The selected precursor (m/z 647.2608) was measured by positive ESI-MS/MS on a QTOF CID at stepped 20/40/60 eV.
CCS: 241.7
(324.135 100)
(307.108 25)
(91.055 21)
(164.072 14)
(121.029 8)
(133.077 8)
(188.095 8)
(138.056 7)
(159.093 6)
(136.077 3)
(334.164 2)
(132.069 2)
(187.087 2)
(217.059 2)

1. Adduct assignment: [2M+H]+
2. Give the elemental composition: C18H17N3O3
3. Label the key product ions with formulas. 324.135 C18H18N3O3+, 307.108 C18H15N2O3+, 164.072 C9H10NO2+, 159.093 C10H11N2+, 138.056 C7H8NO2+, 133.077 C8H9N2+, 121.029 C7H5O2+, 91.055 C7H7+
4. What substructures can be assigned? amide; benzene ring
5. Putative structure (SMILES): CC(Oc1ccc(C(N)=O)cc1)c1nc(Cc2ccccc2)no1
